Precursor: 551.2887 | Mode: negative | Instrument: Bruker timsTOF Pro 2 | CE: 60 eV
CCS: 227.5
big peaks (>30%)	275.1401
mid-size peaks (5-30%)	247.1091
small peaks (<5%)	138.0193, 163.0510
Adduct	[2M-H]-
Formula	C15H20N2O3
Fragments	275.1401 C15H19N2O3-; 247.1091 C13H15N2O3-
Rdbe	7
Smiles	C1OCCN(C(=O)c2cncc(O)c2)CC1C1CCC1
